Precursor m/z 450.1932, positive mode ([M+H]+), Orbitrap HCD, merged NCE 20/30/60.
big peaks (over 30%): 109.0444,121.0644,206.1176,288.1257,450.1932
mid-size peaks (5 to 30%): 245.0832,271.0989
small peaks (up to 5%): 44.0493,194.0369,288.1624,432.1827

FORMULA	C24H24FN5O3
SMILES	COc1ccc(CCC(=O)NCCn2ncc3c(=O)n(Cc4ccccc4F)cnc32)cc1
